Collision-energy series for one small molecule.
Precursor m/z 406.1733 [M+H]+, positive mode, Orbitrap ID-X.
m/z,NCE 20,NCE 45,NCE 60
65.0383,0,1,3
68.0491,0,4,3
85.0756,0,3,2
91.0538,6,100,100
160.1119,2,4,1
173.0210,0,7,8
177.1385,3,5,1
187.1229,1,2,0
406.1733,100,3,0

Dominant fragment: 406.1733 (C21H23F3N3O2+) at low energy, 91.0538 (C7H7+) at high energy.
{"fragments": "91.0538 C7H7+", "formula": "C21H22F3N3O2", "smiles": "C(=O)(CNC(=O)c1cccc(C(F)(F)F)c1)NC1CCN(Cc2ccccc2)C1"}
